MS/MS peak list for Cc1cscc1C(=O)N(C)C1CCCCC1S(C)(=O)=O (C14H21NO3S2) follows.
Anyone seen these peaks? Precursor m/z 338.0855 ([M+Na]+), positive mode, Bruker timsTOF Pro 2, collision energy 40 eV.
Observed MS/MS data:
338.0804	4.2%
127.0025	7.2%
126.0035	2.5%
125.0053	100.0% C6H5OS+
99.0259	2.5% C5H7S+
97.0105	9.5% C5H5S+
